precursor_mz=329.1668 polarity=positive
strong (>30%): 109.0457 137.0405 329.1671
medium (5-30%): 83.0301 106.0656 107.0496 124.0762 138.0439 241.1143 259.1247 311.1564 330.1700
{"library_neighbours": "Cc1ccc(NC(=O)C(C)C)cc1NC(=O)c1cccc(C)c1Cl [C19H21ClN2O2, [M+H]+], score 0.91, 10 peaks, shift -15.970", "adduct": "[M+H]+", "neutral_mass": "328.1587", "candidate_formulas": "C21H25ClO (+0.4 ppm), C12H21FN8S (+0.4 ppm), C19H21FN2O2 (+2.5 ppm), C17H29O2PS (-9.3 ppm), C18H29ClOS (-9.9 ppm); 45 CHNOPSFCl formulas within 10 ppm", "formula": "C19H21FN2O2", "neutral_losses": "H2O (water) to 311.1564", "smiles": "CCCC(=O)Nc1cccc(NC(=O)c2cccc(C)c2F)c1C", "name": "N-(3-butanamido-2-methylphenyl)-2-fluoro-3-methylbenzamide", "instrument": "Bruker timsTOF Pro 2", "collision_energy": "stepped 20/40/60 eV", "ccs": "183.8"}
